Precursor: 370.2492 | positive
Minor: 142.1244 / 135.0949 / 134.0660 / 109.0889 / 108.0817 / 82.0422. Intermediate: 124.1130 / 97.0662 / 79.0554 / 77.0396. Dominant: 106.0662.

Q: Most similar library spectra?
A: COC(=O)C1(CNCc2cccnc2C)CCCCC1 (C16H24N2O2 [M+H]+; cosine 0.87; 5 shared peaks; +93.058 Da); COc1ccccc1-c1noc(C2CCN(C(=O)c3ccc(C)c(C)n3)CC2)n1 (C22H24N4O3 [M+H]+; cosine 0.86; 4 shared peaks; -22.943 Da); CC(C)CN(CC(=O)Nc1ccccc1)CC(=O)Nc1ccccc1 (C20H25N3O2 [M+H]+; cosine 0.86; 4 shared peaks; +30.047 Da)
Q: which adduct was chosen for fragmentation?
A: [M+H]+
Q: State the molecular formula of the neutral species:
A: C22H31N3O2
Q: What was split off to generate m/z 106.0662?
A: C15H24N2O2
Q: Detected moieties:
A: amide; pyridine; piperidine
Q: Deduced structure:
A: Cc1cnc(C(=O)N2CCC(C3(NC(=O)C4CC4(C)C)CC3)CC2)c(C)c1
Q: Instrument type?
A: Bruker timsTOF Pro 2
Q: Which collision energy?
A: 60 eV
Q: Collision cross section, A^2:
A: 190.1
